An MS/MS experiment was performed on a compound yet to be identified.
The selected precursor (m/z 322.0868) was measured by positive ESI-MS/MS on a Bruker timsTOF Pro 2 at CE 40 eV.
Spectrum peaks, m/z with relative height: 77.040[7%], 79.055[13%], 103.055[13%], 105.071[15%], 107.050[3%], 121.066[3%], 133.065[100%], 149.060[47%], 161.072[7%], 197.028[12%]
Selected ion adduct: [M+H]+. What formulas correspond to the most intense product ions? 197.028 C9H9O3S+, 133.065 C9H9O+, 105.071 C8H9+, 103.055 C8H7+, 79.055 C6H7+, 77.040 C6H5+. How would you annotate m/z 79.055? C6H7+. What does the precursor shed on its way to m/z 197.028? C5H7N3O. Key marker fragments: 77.040 = phenyl. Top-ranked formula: C14H15N3O4S. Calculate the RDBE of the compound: 9. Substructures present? aniline nitrogen, sulfonamide, benzene ring. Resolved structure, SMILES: CC1Cc2cc(S(=O)(=O)Nc3nnc(C4CC4)o3)ccc2O1.
